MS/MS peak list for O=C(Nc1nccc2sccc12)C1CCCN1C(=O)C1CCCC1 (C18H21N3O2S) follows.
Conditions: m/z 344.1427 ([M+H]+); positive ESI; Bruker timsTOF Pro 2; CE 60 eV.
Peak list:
70.0665 100 / 151.0335 93 / 134.0066 35 / 194.1189 20 / 69.0713 12 / 97.0653 6 / 203.0283 5 / 202.0449 2
